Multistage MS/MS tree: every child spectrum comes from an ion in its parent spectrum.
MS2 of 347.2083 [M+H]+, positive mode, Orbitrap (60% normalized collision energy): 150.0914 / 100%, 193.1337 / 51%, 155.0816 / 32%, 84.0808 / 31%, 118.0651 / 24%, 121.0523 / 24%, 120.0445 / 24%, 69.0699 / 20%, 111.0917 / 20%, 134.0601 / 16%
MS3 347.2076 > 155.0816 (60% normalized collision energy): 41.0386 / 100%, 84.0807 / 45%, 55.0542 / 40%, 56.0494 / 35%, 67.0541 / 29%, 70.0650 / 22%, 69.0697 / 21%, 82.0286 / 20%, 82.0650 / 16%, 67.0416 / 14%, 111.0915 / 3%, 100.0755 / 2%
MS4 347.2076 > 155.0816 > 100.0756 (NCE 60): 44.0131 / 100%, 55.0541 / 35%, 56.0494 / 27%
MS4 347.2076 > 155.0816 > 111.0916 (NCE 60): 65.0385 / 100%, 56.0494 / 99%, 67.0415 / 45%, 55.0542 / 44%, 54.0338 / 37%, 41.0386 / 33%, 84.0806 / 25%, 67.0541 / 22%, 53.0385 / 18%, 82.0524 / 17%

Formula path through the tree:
C18H27N4O3+ -(C11H16N2O)-> C7H11N2O2+ -(C2HNO)-> C5H10NO+
C18H27N4O3+ -(C11H16N2O)-> C7H11N2O2+ -(CO2)-> C6H11N2+
- Formula: C18H26N4O3
- Which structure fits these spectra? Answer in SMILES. C1CCCNC(=O)C1NC(=O)N1CCN(c2ccccc2OC)CC1
